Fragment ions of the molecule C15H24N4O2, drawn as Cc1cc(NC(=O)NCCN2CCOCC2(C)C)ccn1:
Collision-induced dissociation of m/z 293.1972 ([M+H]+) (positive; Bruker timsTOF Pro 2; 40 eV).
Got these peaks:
70.065 <5%> C4H8N+, 87.091 <4%> C4H11N2+, 92.050 <5%> C6H6N+, 109.076 <7%> C6H9N2+, 113.071 <6%> C5H9N2O+
135.056 <42%> C7H7N2O+, 142.124 <10%> C8H16NO+, 159.149 <3%> C8H19N2O+, 178.098 <100%> C9H12N3O+
